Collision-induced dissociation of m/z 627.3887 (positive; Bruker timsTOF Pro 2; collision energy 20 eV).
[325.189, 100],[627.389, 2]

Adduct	[2M+Na]+
Formula	C18H26N2O2
